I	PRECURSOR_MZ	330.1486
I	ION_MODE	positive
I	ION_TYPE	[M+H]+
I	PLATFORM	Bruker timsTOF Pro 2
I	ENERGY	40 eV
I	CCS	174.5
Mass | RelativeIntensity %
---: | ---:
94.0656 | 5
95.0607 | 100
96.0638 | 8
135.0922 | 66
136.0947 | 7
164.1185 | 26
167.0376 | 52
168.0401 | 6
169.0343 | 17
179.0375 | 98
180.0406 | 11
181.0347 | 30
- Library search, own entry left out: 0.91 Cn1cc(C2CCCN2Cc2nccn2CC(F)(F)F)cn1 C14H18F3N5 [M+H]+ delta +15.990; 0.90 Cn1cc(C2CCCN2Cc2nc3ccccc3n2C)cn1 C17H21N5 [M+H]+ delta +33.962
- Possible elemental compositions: C17H20ClN5 (+1.8 ppm), C13H25ClFNO5 (+2.4 ppm), C19H20FNO3 (-4.2 ppm), C18H15N7 (+7.4 ppm); 47 CHNOPSFCl formulas within 10 ppm
- Molecular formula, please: C17H20ClN5
- Which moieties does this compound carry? tertiary amine, benzene ring, pyrrolidine, imidazole, pyrazole, aryl chloride
- Give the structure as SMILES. Cn1cc(C2CCCN2Cc2nc3cc(Cl)ccc3n2C)cn1
